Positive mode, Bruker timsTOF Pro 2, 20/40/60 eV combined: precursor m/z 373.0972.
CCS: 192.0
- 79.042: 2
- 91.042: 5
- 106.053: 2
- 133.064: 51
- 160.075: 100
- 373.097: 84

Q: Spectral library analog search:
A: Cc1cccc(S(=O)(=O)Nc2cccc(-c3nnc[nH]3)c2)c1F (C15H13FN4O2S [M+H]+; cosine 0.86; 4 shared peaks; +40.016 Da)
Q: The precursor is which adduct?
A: [M+H]+
Q: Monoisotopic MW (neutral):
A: 372.0892
Q: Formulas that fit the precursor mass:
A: C10H16N10O2S2 (0.0 ppm), C9H18ClFN8O3S (+1.1 ppm), C17H16N4O4S (+1.9 ppm); 149 CHNOPSFCl formulas within 10 ppm
Q: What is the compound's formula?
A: C17H16N4O4S
Q: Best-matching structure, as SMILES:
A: O=S(=O)(Nc1cccc(-n2cnnc2)c1)c1ccc2c(c1)OCCCO2
